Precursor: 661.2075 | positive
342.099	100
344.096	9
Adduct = [2M+Na]+
Formula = C16H18ClN3O2
Rdbe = 9
Instrument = Bruker timsTOF Pro 2
Collision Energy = 20 eV
Ccs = 256.8
